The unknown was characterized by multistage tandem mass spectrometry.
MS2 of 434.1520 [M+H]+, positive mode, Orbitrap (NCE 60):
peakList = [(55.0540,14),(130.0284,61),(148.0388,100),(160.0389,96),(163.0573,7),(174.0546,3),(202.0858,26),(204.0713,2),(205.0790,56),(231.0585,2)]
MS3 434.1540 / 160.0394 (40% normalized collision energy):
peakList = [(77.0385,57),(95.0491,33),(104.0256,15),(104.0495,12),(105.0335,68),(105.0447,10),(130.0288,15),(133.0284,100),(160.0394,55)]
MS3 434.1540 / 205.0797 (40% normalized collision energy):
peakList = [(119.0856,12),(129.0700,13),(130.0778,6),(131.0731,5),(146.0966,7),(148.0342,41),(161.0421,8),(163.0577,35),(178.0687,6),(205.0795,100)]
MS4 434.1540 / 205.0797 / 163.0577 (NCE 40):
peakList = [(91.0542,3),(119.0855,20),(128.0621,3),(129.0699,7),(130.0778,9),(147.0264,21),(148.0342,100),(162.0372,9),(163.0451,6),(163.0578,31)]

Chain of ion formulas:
C24H24N3O3S+, minus C15H18N2OS gives C9H6NO2+
C24H24N3O3S+, minus C13H11NO3 gives C11H13N2S+, minus CH2N2 gives C10H11S+
FORMULA	C24H23N3O3S
SMILES	Cc1ccc(-c2nc(NC(=O)C(C(C)C)N3C(=O)c4ccccc4C3=O)sc2C)cc1
